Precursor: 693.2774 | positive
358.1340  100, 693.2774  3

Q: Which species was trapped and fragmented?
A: [2M+Na]+
Q: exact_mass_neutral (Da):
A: 335.1445
Q: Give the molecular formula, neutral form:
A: C17H19F2N3O2
Q: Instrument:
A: Bruker timsTOF Pro 2
Q: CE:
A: 20 eV
Q: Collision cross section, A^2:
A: 261.7
